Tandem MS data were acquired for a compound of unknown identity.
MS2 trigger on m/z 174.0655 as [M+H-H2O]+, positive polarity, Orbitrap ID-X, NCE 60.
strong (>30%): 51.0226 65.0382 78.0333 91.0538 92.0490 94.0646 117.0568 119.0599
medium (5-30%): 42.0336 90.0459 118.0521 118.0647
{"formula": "C9H9N3O2", "smiles": "Cn1ccc(-c2cc(C(=O)O)[nH]n2)c1"}
